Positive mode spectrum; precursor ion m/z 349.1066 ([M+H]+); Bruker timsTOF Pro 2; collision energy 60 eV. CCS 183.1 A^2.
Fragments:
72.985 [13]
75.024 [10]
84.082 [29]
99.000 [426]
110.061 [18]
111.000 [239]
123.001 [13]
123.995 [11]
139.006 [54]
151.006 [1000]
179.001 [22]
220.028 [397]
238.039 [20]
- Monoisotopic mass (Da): 348.0989
- Deduce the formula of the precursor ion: C16H18ClN4O3+
- Note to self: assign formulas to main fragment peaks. 220.028 C10H7ClN3O+, 111.000 C6H4Cl+
- Deduce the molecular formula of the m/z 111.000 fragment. C6H4Cl+
- Precursor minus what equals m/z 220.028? C6H11NO2
- Which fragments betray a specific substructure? 84.082 = tetrahydropyridinium (piperidine type)
- Based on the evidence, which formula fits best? C16H17ClN4O3
- Degrees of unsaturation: 10
- Identify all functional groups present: carboxylic acid, amide, benzene ring, piperidine, aryl chloride
- Please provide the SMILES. C1CCC(C(=O)O)N(C(=O)c2nc(C)n(-c3ccc(Cl)cc3)n2)C1
